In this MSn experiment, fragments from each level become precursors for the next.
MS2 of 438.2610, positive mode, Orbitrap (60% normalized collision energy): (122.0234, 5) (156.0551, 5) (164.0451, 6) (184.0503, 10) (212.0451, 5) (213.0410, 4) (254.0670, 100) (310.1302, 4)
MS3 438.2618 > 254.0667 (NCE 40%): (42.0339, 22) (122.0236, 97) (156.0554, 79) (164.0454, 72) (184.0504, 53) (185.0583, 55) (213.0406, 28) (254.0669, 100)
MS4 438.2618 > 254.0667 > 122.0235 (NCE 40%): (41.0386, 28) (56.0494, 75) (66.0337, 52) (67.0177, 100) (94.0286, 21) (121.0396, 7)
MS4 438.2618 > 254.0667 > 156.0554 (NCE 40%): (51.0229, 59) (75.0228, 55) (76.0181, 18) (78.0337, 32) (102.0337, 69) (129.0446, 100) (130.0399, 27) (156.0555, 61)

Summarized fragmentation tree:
C23H32N7O2+ -(C11H24N2)-> C12H8N5O2+ -(C3H2N2O2)-> C9H6N3+
PRECURSOR_TYPE: [M+H]+. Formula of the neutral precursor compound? C23H31N7O2. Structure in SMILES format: CCCN1CCN(C(=O)c2cnn(-c3cc(-c4nc(C(C)(C)C)no4)ccn3)c2C)CC1.
